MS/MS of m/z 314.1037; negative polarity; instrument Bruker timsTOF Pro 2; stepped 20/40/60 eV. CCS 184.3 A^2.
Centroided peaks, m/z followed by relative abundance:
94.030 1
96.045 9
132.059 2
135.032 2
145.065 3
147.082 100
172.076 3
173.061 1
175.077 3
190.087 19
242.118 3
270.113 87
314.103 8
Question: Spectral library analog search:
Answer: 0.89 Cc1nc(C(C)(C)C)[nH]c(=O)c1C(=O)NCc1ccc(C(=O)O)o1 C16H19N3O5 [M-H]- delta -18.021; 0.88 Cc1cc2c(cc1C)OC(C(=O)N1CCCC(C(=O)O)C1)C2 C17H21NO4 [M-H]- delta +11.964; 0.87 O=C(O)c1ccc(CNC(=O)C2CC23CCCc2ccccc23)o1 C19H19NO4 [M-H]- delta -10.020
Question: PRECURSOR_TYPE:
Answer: [M-H]-
Question: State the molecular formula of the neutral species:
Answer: C17H17NO5
Question: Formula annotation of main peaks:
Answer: 270.113 C16H16NO3-, 190.087 C11H12NO2-, 147.082 C10H11O-
Question: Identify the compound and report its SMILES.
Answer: c1cc(C(=O)O)oc1CNC(=O)C1Cc2cc(C)c(C)cc2O1
